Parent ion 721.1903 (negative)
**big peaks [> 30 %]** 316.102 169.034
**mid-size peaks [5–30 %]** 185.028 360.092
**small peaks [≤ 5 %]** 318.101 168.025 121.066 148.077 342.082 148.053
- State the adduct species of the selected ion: [2M-H]-
- Predicted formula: C18H19NO5S
- Give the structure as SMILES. c1(C)c(C)cc(S(=O)(=O)N2CC(O)Cc3ccccc32)cc1C(=O)O
- MS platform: Bruker timsTOF Pro 2
- Energy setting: 60 eV
- CCS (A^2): 250.7
